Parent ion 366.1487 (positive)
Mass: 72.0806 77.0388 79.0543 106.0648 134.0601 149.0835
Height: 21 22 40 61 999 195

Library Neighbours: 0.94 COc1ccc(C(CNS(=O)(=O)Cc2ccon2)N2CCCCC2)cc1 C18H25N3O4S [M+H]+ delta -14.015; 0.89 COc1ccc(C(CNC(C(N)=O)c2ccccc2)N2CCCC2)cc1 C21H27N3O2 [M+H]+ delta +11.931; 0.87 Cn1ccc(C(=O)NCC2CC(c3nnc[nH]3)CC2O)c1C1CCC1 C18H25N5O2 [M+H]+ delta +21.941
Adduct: [M+H]+
Formula: C17H23N3O4S
Precursor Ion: C17H24N3O4S+
Fragments: 149.0835 C9H11NO+, 134.0601 C8H8NO+, 106.0648 C7H8N+
Smiles: COc1ccc(C(CNS(=O)(=O)Cc2ccon2)N2CCCC2)cc1
Instrument: Bruker timsTOF Pro 2
Collision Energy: 60 eV
Ccs: 181.6
